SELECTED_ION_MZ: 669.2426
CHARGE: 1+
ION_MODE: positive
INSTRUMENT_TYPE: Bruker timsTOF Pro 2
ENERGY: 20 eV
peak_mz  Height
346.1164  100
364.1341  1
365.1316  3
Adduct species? [2M+Na]+. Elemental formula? C18H17N3O3. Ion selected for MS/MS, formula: C36H34N6NaO6+.
